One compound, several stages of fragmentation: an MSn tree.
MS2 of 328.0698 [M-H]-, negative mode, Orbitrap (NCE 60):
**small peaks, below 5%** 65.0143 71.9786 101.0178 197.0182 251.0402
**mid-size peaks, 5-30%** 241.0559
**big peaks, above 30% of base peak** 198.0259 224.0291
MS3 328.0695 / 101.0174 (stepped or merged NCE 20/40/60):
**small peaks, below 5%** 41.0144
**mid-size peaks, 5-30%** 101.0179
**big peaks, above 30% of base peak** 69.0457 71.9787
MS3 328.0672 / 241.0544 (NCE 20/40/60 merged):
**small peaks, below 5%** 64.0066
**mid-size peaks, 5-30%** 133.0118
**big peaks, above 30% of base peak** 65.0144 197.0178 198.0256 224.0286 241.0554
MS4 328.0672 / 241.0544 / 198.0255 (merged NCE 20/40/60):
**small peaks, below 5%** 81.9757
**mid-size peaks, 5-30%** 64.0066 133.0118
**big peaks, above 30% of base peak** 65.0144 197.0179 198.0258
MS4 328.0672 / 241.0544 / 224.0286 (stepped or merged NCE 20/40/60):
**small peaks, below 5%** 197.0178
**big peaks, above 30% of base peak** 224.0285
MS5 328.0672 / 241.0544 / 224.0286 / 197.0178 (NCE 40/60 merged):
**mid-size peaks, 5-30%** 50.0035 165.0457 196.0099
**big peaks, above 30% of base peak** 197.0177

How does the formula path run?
C15H14N5S2-, minus C12H9N3S gives C3H5N2S-
C15H14N5S2-, minus C3H5NS gives C12H9N4S-, minus CH3N2 gives C11H6N2S-
C15H14N5S2-, minus C3H5NS gives C12H9N4S-, minus H3N gives C12H6N3S-, minus CHN gives C11H5N2S-
Deduce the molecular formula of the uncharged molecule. C15H15N5S2. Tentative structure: CCNC(=S)NNc1ncnc2scc(-c3ccccc3)c12.
